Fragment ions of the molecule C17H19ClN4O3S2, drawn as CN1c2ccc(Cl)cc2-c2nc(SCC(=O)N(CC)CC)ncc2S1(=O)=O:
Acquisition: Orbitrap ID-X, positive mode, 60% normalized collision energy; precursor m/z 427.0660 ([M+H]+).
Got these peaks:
**30-100%** 204.0443 227.0506 291.0125 325.9812 [C12H9ClN3O2S2+]
**5-30%** 74.0960 [C4H12N+] 169.0755 189.0208 203.0365
